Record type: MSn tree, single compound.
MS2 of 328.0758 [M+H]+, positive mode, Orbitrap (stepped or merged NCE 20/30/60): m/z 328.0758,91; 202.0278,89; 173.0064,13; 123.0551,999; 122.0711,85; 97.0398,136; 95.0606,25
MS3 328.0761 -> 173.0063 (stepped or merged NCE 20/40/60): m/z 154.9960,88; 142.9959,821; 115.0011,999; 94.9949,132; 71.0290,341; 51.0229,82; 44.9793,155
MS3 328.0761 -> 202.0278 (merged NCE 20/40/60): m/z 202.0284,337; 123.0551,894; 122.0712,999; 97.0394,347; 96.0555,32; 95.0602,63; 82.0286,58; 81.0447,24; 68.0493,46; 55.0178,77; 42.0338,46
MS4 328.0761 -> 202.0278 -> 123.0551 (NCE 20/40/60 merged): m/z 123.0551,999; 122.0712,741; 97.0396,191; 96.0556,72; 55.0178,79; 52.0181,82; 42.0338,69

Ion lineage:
C13H15FN3O4S+ -(C6H9N3O2)-> C7H6FO2S+
C13H15FN3O4S+ -(C7H7FO)-> C6H8N3O3S+ -(HNO2S)-> C6H7N2O+
1. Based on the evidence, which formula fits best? C13H14FN3O4S
2. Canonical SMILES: COc1ccc(F)cc1S(=O)(=O)NCCn1ncccc1=O
